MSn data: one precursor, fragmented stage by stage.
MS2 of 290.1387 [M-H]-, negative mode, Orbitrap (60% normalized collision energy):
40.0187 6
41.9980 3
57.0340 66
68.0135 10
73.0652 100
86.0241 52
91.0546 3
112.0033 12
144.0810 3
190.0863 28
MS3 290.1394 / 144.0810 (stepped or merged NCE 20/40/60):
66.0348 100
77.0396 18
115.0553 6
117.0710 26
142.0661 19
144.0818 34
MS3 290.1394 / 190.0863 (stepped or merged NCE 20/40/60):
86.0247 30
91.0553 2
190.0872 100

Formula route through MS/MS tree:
C16H20NO4-, minus C6H10O4 gives C10H10N-
C16H20NO4-, minus C5H8O2 gives C11H12NO2-
Anyone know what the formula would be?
C16H21NO4
Which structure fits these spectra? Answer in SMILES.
CC(C)(C)OC(=O)N1CC(c2ccccc2)CC1C(=O)O
